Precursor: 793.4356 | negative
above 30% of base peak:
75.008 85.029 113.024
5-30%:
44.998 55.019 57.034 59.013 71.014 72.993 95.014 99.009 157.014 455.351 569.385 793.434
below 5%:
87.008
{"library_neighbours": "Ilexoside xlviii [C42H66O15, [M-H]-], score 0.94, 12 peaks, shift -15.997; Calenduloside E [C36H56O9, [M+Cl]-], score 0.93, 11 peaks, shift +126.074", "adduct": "[M-H]-", "formula": "C42H66O14", "fragments": "113.024 C5H5O3-, 85.029 C4H5O2-, 75.008 C2H3O3-", "rdbe": "10", "class": "Lipids and lipid-like molecules > Prenol lipids > Terpene glycosides", "np_class": "Terpenoids; Triterpenoids", "smiles": "CC1(C)CCC2(C(=O)OC3OC(CO)C(O)C(O)C3O)CCC3(C)C(=CCC4C5(C)CCC(OC6OC(C(=O)O)C(O)C(O)C6O)C(C)(C)C5CCC43C)C2C1", "name": "Wedelin", "instrument": "Orbitrap ID-X, MSn scans merged into one pseudo-MS2", "collision_energy": "NCE 20/40/45/60 merged"}
